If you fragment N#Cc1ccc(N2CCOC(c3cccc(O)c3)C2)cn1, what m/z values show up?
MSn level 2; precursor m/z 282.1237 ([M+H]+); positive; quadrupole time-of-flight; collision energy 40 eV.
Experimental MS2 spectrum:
          MZ    INTENSITY   Annotation
      77.039           12        C6H5+
      91.055           25        C7H7+
      92.050            9
     103.055           11        C8H7+
     104.037           11      C6H4N2+
     105.045           27      C6H5N2+
     107.050           14       C7H7O+
     118.053           11      C7H6N2+
     119.049           28       C8H7O+
     119.061           46      C7H7N2+
     121.029           17      C7H5O2+
     121.066           25       C8H9O+
     132.056           68      C7H6N3+
     133.064           17       C9H9O+
     144.057           21      C8H6N3+
     146.072          100      C8H8N3+
     162.066           13     C8H8N3O+
     174.066           10     C9H8N3O+
     238.099           22   C14H12N3O+
     282.125           13  C16H16N3O2+
Ion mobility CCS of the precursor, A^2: 171.8
